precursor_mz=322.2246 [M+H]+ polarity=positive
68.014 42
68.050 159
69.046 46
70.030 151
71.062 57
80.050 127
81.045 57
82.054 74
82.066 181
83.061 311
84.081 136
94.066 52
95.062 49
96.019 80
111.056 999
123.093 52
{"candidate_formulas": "C13H28FN5O3 (-0.9 ppm), C16H27N5O2 (+2.6 ppm), C13H31N5O2S (-7.9 ppm), C21H27N3 (-9.9 ppm); 10 CHNOPSFCl formulas within 10 ppm", "formula": "C16H27N5O2", "fragments": "96.019 C3H2N3O+, 94.066 C6H8N+, 84.081 C5H10N+, 82.066 C5H8N+, 81.045 C4H5N2+, 80.050 C5H6N+, 70.030 C3H4NO+, 68.050 C4H6N+", "diagnostic_ions": "84.081 = tetrahydropyridinium (piperidine type)", "groups": "amide; primary amine; piperidine", "smiles": "NCCn1cc(C(=O)N2CCC(OCC3CCCC3)CC2)nn1", "instrument": "Bruker timsTOF Pro 2", "collision_energy": "60 eV", "ccs": "185.4"}
